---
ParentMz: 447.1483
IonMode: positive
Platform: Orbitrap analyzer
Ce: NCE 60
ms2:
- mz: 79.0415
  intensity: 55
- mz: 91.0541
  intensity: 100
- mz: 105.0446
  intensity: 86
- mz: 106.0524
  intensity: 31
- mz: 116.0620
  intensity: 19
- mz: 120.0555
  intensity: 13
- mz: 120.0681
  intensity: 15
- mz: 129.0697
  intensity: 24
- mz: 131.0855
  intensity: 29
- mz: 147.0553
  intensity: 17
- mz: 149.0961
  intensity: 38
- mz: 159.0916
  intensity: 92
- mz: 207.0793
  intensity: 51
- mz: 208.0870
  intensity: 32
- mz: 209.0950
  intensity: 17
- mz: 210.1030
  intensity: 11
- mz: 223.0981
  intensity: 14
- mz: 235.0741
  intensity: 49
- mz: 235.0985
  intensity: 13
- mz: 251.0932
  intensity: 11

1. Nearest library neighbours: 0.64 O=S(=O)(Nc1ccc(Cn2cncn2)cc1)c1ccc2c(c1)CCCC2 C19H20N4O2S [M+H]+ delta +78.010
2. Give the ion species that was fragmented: [M+H]+
3. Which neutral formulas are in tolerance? C14H26F4O11 (-0.2 ppm), C24H22N4O3S (-0.5 ppm), C25H28Cl2O3 (-1.2 ppm), C10H23ClF4N8O5 (-1.3 ppm), C11H26F3N4O9P (+4.6 ppm); 133 CHNOPSFCl formulas within 5 ppm
4. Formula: C24H22N4O3S
5. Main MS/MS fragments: 208.0870 C13H10N3+, 91.0541 C7H7+, 79.0415 C5H5N+
6. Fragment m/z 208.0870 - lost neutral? C11H13NO3S
7. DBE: 16
8. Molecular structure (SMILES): c1(NS(=O)(=O)c2ccc3c(c2)CCCC3)ccccc1Cc1nc(-c2cccnc2)no1
